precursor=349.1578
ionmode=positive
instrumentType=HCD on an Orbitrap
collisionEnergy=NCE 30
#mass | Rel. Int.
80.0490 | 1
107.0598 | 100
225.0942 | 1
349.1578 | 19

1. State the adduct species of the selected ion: [M+H]+
2. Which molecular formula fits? C18H24N2O3S
3. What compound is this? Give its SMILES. CCOc1cc(C)c(S(=O)(=O)NCc2ccncc2)cc1C(C)C
4. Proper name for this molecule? 4-ethoxy-5-isopropyl-2-methyl-N-(4-pyridinylmethyl)benzenesulfonamide
